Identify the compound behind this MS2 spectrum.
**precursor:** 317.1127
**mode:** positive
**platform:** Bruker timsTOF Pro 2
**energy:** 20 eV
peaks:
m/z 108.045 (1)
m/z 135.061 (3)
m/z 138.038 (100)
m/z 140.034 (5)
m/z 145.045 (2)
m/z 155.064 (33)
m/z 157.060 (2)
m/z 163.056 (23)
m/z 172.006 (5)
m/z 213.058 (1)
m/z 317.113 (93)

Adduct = [M+H]+
Formula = C17H17FN2OS
Smiles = O=C(NCc1csc(C2CC2)n1)C1CC1c1cccc(F)c1
